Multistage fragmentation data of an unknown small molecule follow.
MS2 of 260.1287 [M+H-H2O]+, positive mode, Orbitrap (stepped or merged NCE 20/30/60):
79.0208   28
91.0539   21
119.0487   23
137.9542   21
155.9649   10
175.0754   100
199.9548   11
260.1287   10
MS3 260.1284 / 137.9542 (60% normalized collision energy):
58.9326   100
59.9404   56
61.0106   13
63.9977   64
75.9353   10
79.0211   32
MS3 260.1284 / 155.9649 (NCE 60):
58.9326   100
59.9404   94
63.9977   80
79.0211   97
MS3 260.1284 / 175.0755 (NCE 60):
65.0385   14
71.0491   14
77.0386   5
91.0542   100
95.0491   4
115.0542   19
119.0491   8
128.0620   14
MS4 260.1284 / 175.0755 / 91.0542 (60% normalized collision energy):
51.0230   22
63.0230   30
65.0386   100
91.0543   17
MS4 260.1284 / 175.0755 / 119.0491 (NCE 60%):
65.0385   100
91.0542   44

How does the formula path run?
C15H18NO3+, minus C4H7NO gives C11H11O2+, minus C4H4O2 gives C7H7+
C15H18NO3+, minus C4H7NO gives C11H11O2+, minus C3H4O gives C8H7O+
formula	C15H19NO4
smiles	CC(CNC(=O)c1cccc(C2CCOC2)c1)C(=O)O
